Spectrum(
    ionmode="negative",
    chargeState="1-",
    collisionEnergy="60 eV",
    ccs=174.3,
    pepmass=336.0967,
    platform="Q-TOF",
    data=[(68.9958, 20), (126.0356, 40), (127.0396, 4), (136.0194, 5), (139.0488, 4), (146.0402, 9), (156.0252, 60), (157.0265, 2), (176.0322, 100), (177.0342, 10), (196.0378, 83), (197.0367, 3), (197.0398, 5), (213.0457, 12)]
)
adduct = [M-H]-
formula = C16H14F3N3O2
smiles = O=C(CNC(=O)c1cnc2ccccc2c1C(F)(F)F)NC1CC1
name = N-cyclopropyl-2-{[4-(trifluoromethyl)quinolin-3-yl]formamido}acetamide
